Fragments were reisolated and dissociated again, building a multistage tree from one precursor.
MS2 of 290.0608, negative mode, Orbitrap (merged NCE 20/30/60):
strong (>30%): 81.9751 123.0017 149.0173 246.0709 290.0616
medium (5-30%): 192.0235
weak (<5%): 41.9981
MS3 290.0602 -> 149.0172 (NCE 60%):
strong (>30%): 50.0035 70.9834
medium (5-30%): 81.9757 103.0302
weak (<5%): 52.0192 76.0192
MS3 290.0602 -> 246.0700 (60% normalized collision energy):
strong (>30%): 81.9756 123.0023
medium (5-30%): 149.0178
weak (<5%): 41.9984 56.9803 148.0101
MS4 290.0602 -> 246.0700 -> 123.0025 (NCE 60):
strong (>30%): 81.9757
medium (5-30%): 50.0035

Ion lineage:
C13H12N3O3S- -(C6H7NO3)-> C7H5N2S-
C13H12N3O3S- -(CO2)-> C12H12N3OS-
ADDUCT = [M-H]-
FORMULA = C13H13N3O3S
SMILES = Cc1nsc2ncc(C(=O)N3CCC(C(=O)O)C3)cc12
